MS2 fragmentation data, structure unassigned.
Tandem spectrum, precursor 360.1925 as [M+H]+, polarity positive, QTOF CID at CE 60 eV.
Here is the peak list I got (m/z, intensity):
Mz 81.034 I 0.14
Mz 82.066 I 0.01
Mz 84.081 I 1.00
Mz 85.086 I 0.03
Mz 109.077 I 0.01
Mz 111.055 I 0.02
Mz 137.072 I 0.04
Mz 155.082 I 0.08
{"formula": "C19H25N3O4", "smiles": "O=C(CCc1ccco1)N1CCCCC1c1nnc(C2CCOCC2)o1"}
